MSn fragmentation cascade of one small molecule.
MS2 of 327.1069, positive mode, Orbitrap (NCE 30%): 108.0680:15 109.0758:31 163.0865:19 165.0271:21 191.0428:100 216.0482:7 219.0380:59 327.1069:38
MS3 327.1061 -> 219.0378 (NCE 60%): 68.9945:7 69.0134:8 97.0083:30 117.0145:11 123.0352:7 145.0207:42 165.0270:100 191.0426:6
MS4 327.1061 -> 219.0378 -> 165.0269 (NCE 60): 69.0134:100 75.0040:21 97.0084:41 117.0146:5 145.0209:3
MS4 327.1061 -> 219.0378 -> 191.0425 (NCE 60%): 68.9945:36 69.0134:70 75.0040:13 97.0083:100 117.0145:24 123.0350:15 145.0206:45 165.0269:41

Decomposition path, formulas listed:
C14H14F3N4O2+ -(C6H8N2)-> C8H6F3N2O2+ -(C3H2O)-> C5H4F3N2O+
C14H14F3N4O2+ -(C6H8N2)-> C8H6F3N2O2+ -(CO)-> C7H6F3N2O+
Q: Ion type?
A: [M+H]+
Q: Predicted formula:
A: C14H13F3N4O2
Q: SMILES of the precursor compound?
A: c1(C(F)(F)F)ccc(=O)n(C(C)C(=O)NCc2ccncc2)n1
